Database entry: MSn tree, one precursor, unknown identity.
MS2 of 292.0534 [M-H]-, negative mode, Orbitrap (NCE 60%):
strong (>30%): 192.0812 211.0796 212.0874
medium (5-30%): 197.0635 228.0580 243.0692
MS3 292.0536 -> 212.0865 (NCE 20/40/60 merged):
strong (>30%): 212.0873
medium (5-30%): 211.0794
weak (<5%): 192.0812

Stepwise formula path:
C15H12ClFNO2- -(CHClO2)-> C14H11FN-
Q: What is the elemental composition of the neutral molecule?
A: C15H13ClFNO2
Q: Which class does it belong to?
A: Toluenes
Q: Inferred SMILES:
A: Cc1ccc(Nc2c(F)cccc2Cl)c(CC(=O)O)c1
Q: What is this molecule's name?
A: Lumiracoxib
